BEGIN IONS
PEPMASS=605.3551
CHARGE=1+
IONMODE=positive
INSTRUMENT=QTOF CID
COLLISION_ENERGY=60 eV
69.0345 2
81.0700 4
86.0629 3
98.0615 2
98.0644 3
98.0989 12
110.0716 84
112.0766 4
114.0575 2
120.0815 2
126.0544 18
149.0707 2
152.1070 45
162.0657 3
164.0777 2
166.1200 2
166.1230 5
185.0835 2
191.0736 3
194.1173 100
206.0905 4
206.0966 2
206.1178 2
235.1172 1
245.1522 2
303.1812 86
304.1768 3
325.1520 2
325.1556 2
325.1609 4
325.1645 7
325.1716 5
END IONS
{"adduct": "[2M+H]+", "formula": "C16H22N4O2", "precursor_ion": "C32H45N8O4+", "rdbe": "8", "name": "5-(3-cyclopropylazetidine-1-carbonyl)-1-(1-methyl-1H-pyrazol-4-yl)piperidin-2-one", "smiles": "Cn1cc(N2CC(C(=O)N3CC(C4CC4)C3)CCC2=O)cn1"}
